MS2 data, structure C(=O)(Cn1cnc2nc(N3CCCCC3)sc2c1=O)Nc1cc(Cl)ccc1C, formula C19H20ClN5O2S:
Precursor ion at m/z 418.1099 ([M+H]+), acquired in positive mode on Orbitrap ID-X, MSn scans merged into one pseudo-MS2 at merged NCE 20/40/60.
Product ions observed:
   peak_mz     I(rel)
=====================
  237.0804        100
  418.1092         44
  181.0177         22
  221.0855         16
  249.0805         11
  111.0915          9
  169.0177          6
  154.0068          6
  222.0696          5
  219.0699          5
   41.0386          5
  154.0415          4
   69.0698          4
   71.9901          4
  182.0745          3
  142.0068          2
  153.0228          2
  126.0119          2
  165.0229          2
  209.0855          2
